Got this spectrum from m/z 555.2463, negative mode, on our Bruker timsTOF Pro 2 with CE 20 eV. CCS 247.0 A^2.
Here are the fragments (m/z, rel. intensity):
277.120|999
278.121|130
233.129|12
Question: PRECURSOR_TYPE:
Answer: [2M-H]-
Question: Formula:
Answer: C14H18N2O4
Question: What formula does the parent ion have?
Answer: C28H35N4O8-
Question: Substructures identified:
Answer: carboxylic acid, urea, benzene ring
Question: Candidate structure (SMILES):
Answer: O=C(NCc1ccc(C(=O)O)cc1)NC1CCCOC1
